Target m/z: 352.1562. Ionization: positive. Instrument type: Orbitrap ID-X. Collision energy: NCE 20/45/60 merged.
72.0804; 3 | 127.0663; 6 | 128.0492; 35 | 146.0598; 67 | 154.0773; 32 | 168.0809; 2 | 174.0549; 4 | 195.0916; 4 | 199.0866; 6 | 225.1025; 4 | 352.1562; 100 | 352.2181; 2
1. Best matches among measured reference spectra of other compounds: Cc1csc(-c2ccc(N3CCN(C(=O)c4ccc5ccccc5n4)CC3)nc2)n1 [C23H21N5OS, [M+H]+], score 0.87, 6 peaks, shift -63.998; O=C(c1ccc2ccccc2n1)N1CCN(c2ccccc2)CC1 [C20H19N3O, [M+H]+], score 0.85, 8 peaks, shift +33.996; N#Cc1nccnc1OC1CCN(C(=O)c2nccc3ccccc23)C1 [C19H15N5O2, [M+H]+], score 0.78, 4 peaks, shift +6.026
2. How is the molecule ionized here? [M+H]+
3. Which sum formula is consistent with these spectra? C19H18FN5O
4. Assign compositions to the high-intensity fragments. 225.1025 C14H13N2O+, 199.0866 C12H11N2O+, 195.0916 C13H11N2+, 154.0773 C7H9FN3+, 128.0492 C9H6N+
5. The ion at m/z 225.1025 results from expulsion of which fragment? C5H6FN3
6. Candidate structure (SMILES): n1cnc(C)c(F)c1N1CCN(C(=O)c2nccc3ccccc23)CC1
